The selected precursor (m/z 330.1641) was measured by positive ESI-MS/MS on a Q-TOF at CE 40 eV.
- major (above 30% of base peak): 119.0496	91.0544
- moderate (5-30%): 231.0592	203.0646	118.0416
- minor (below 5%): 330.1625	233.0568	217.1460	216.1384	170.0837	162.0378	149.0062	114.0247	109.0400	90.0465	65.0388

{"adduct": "[M+H]+", "precursor_ion": "C18H24N3OS+", "formula": "C18H23N3OS", "groups": "amide; thioether; benzene ring; piperidine; imidazole", "smiles": "CC1CCN(C(=O)c2cccc(CSc3nccn3C)c2)CC1"}
